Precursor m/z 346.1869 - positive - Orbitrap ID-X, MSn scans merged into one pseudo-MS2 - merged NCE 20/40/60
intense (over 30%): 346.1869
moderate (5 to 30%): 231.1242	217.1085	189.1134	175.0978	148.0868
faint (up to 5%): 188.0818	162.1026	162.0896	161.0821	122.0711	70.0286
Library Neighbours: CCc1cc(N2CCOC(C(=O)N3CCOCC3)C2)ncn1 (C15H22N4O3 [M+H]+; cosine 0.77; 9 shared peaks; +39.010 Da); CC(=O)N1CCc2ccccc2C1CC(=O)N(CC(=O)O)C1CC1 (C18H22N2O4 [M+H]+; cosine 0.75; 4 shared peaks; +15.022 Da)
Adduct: [M+H]+
Neutral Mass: 345.1801
Formula: C17H23N5O3
Fragments: 231.1242 C12H15N4O+; 189.1134 C10H13N4+; 175.0978 C9H11N4+
Smiles: c1(C)cc2nc(C)cc(N3CCOC(C(=O)N4CCOCC4)C3)n2n1
